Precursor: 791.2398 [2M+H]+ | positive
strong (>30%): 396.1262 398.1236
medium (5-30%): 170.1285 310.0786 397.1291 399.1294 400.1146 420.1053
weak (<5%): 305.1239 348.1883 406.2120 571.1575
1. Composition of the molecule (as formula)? C19H23Cl2N3O2
2. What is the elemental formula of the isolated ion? C38H47Cl4N6O4+
3. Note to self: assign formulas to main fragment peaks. 310.0786 C16H18Cl2NO+; 170.1285 C8H16N3O+
4. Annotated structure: O=C1NCCN1C1CCCN(C(=O)C2(c3ccc(Cl)c(Cl)c3)CCC2)C1
5. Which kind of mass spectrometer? Bruker timsTOF Pro 2
6. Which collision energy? stepped 20/40/60 eV
7. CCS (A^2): 273.1
